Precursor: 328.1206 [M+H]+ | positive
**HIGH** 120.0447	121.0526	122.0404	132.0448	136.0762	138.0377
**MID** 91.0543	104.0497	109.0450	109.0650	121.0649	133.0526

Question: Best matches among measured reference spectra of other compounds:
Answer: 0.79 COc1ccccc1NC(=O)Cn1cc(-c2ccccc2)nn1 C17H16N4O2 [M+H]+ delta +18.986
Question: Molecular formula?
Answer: C16H14FN5O2
Question: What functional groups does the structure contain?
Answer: amide, methoxy, benzene ring, aryl fluoride
Question: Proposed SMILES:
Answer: COc1ccccc1NC(=O)Cn1nnc(-c2ccccc2F)n1
Question: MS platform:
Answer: Orbitrap ID-X
Question: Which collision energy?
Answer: NCE 60%
